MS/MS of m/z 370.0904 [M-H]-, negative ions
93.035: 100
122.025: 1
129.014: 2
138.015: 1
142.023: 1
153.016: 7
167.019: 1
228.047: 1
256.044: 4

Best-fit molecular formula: C20H15F2NO4. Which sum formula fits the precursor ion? C20H14F2NO4-. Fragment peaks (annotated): 153.016 C8H3F2O-; 93.035 C6H5O-. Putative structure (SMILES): Fc1cc(F)cc2c1C(NC(=O)c1occc1COc1ccccc1)CO2. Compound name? N-(4,6-difluoro-2,3-dihydro-1-benzofuran-3-yl)-3-(phenoxymethyl)furan-2-carboxamide. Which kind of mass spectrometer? Bruker timsTOF Pro 2. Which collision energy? 40 eV. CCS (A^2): 183.6.
